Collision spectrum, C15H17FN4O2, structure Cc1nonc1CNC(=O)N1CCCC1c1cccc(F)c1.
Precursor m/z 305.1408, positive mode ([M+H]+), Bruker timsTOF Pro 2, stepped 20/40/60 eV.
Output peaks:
high (over 30%): 109.0455,149.0769,192.0829
mid (5 to 30%): 114.0667,129.0706,134.0534,164.0876
CCS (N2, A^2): 166.7
